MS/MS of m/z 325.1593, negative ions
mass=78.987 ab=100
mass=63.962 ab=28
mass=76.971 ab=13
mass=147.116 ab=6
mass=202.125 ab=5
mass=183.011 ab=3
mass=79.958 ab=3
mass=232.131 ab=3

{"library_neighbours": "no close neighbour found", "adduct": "[M-H]-", "formula": "C16H26N2O3S", "rdbe": "5", "smiles": "c1cc(CCNC(=O)CS(=O)(=O)N(C)C)ccc1C(C)(C)C", "instrument": "Bruker timsTOF Pro 2", "collision_energy": "60 eV", "ccs": "187.6"}
